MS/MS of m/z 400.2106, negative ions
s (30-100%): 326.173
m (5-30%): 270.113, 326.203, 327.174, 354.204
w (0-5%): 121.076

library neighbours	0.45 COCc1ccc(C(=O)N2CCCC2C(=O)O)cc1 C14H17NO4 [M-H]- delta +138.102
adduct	[M+HCOO]-
formula	C18H25N7O
precursor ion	C19H26N7O3-
groups	amide, imidazole
smiles	CC1(C)CN(C(=O)c2nc3n(n2)CCCN3)C1c1nccn1CC1CC1
instrument	Bruker timsTOF Pro 2
collision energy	40 eV
ccs	194.8
